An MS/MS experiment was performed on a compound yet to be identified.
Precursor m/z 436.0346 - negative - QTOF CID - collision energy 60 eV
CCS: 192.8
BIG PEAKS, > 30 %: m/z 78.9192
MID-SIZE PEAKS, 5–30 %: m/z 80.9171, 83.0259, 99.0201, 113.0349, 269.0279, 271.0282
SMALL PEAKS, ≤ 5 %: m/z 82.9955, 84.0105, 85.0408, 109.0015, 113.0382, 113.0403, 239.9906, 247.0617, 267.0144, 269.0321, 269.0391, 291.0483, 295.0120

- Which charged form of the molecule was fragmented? [M-H]-
- Ion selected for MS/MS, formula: C18H19BrN3O3S-
- Which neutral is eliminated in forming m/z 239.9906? C9H10NO2S
- What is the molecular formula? C18H20BrN3O3S
- DBE: 10
- Which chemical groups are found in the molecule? amide, benzene ring, thiophene, aryl bromide
- Tentative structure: CCC(NC(=O)CNC(=O)CNC(=O)c1cccs1)c1ccc(Br)cc1
